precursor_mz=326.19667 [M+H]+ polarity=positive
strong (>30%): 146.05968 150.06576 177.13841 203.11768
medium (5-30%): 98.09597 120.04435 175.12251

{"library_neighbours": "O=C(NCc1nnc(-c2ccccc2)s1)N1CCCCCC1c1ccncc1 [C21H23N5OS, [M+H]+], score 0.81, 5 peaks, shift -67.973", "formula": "C18H23N5O", "precursor_ion": "C18H24N5O+", "fragments": "203.11768 C12H15N2O+; 177.13841 C11H17N2+; 150.06576 C7H8N3O+", "smiles": "Cc1nccc(CNC(=O)N2CCCCCC2c2ccncc2)n1", "name": "N-[(2-methylpyrimidin-4-yl)methyl]-2-(pyridin-4-yl)azepane-1-carboxamide", "instrument": "Orbitrap ID-X", "collision_energy": "NCE 30%"}
